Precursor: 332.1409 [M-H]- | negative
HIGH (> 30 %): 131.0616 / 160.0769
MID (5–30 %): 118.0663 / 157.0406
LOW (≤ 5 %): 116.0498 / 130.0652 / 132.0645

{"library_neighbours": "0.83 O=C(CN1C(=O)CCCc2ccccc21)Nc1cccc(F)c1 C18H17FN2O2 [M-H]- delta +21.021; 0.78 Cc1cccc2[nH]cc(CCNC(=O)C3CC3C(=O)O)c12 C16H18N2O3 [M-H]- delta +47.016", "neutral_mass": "333.1477", "candidate_formulas": "C20H19N3O2 (+1.3 ppm), C15H22F3N3S (-1.4 ppm), C12H23N5O4S (+3.3 ppm), C15H17F2N7 (-9.5 ppm); 48 CHNOPSFCl formulas within 10 ppm", "formula": "C20H19N3O2", "fragments": "160.0769 C10H10NO-; 157.0406 C9H5N2O-; 131.0616 C8H7N2-; 118.0663 C8H8N-; 116.0498 C8H6N-", "smiles": "Cc1ccc(C#N)cc1NC(=O)CN1C(=O)CCCc2ccccc21", "instrument": "Bruker timsTOF Pro 2", "collision_energy": "40 eV", "ccs": "183.0"}
